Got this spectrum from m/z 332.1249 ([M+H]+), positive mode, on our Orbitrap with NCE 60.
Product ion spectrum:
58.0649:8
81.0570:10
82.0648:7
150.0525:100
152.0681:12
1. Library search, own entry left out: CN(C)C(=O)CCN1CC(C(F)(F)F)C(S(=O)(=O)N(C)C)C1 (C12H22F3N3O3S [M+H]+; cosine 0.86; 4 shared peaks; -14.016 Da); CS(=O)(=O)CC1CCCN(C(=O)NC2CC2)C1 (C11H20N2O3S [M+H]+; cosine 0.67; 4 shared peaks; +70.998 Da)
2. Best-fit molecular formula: C11H20F3N3O3S
3. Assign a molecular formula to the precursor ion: C11H21F3N3O3S+
4. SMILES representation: CCNC(=O)CN1CC(C(F)(F)F)C(S(=O)(=O)N(C)C)C1
